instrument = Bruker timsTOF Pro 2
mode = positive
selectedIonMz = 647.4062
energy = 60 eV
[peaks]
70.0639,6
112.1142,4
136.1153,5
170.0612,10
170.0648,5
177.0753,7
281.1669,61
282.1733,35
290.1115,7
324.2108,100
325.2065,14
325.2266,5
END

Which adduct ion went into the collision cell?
[2M+H]+
Chemical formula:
C20H25N3O
Connectivity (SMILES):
CN1CCC2(CCCN2C(=O)Cc2cccc3ncccc23)CC1
